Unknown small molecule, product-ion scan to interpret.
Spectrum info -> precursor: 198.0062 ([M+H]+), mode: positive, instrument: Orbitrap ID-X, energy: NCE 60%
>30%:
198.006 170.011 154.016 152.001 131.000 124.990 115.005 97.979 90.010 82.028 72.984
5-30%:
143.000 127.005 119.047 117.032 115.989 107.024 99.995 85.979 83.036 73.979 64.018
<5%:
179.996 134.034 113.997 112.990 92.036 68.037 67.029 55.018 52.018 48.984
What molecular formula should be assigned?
C7H4ClN3O2
What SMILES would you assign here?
O=C(O)c1cn2cc(Cl)cnc2n1
Substance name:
6-Chloroimidazo[1,2-a]pyrimidine-2-carboxylic acid
